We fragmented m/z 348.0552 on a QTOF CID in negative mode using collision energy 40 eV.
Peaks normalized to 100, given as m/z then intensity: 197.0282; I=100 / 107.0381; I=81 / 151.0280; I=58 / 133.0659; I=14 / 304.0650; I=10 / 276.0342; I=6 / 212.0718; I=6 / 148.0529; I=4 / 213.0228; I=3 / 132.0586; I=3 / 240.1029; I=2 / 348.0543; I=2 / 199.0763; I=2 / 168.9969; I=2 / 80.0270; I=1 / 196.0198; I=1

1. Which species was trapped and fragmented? [M-H]-
2. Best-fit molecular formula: C16H15NO6S
3. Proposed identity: 4-(3,4-dihydro-2H-1-benzopyran-6-sulfonamido)-2-hydroxybenzoic acid
4. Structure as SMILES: O=C(O)c1ccc(NS(=O)(=O)c2ccc3c(c2)CCCO3)cc1O
